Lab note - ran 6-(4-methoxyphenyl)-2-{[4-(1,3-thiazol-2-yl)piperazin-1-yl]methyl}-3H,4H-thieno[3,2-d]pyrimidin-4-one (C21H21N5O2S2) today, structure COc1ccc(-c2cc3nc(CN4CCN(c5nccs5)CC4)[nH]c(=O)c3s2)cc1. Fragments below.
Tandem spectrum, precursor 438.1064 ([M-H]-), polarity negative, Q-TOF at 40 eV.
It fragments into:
> 256.0313 100
> 270.0453 3
> 284.0449 3
> 284.0482 3 C14H10N3O2S-
> 296.0528 18
> 298.0647 2 C15H12N3O2S-
> 311.0739 13 C16H13N3O2S-
> 312.0883 3
> 326.0950 18
> 423.0822 16 C20H17N5O2S2-
> 423.0928 3 C21H19N4O2S2-
> 438.1059 42 C21H20N5O2S2-
Ion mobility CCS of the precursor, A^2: 218.1
